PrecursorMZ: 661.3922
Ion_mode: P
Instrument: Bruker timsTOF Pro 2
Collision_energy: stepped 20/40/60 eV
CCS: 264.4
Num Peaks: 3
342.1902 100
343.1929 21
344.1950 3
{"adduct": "[2M+Na]+", "formula": "C16H25N5O2"}
